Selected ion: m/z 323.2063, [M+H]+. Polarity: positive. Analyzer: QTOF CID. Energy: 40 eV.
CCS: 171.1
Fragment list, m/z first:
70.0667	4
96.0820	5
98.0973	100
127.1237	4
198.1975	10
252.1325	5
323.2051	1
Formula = C14H25F3N4O
Smiles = CN1CCC(N2CCC(N(C)C(=O)NCC(F)(F)F)C2)CC1
